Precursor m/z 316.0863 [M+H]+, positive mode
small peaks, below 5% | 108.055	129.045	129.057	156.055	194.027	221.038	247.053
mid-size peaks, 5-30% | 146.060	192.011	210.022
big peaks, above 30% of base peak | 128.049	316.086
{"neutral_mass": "315.0790", "formula": "C14H13N5O2S", "fragments": "247.053 C12H11N2O2S+, 192.011 C9H6NO2S+, 129.057 C9H7N+, 128.049 C9H6N+", "smiles": "O=S(=O)(c1cccc2cccnc12)N1CC(n2nccn2)C1", "instrument": "Orbitrap ID-X", "collision_energy": "NCE 20/45/60 merged"}
